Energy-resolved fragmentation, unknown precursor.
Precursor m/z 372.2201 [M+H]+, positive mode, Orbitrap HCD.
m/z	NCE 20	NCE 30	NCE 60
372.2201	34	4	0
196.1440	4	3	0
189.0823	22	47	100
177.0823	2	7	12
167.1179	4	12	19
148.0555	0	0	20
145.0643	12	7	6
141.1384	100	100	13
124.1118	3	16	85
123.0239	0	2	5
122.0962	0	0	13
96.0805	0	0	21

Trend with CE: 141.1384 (C8H17N2+) dominant early, 189.0823 (C11H10FN2+) dominant late.
fragments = 189.0823 C11H10FN2+, 177.0823 C10H10FN2+, 167.1179 C9H15N2O+, 141.1384 C8H17N2+, 124.1118 C8H14N+, 122.0962 C8H12N+, 96.0805 C6H10N+
formula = C20H26FN5O
smiles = Cc1nn(-c2ccc(F)cc2)cc1CNC(=O)NC1CCN2CCCCC12
name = 3-{[1-(4-fluorophenyl)-3-methyl-1H-pyrazol-4-yl]methyl}-1-(octahydroindolizin-1-yl)urea
